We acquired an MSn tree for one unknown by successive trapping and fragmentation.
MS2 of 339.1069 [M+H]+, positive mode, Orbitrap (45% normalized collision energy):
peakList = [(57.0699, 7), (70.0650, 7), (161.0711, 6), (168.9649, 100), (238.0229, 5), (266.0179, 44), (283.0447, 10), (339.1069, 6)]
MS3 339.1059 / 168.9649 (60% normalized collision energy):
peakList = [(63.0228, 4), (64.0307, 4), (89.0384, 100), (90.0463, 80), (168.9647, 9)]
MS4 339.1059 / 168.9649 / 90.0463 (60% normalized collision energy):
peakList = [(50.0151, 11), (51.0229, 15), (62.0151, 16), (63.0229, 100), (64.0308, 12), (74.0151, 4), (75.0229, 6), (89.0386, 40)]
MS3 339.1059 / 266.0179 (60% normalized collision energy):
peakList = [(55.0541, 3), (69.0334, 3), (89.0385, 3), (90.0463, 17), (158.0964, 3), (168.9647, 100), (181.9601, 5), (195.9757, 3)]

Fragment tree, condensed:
C16H24BrN2O+, minus C9H18N2O gives C7H6Br+, minus Br gives C7H6+
C16H24BrN2O+, minus C4H11N gives C12H13BrNO+
Formula	C16H23BrN2O
Smiles	CCOc1ccc(Br)cc1CNC1CN2CCC1CC2
Name	N-(5-bromo-2-ethoxybenzyl)-1-azabicyclo[2.2.2]octan-3-amine
